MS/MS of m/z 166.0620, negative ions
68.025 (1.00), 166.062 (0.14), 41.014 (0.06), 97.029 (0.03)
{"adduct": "[M-H]-", "formula": "C7H9N3O2", "fragments": "68.025 C2H2N3-", "rdbe": "5", "groups": "carboxylic acid", "smiles": "O=C(O)C1CC(n2ccnn2)C1", "name": "(1R,3r)-3-(1H-1,2,3-triazol-1-yl)cyclobutane-1-carboxylic acid", "instrument": "Orbitrap ID-X", "collision_energy": "stepped or merged NCE 20/30/60"}
